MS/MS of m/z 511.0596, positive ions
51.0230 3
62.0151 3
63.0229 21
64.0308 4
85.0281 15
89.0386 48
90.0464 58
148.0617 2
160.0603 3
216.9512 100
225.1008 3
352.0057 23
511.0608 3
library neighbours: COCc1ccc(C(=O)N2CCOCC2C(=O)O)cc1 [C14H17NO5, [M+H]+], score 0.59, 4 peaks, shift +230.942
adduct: [M+H]+
neutral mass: 510.0513
formula: C18H19IN6O4
fragments: 352.0057 C12H11IN5+; 216.9512 C7H6I+; 90.0464 C7H6+; 89.0386 C7H5+; 85.0281 C4H5O2+
class: Nucleosides, nucleotides, and analogues > Purine nucleosides
name: Ib-meca
smiles: c1ccc(CNc2ncnc3c2ncn3C2OC(C(=O)NC)C(O)C2O)cc1I
instrument: Orbitrap ID-X, MSn scans merged into one pseudo-MS2
collision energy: merged NCE 20/30/40/60
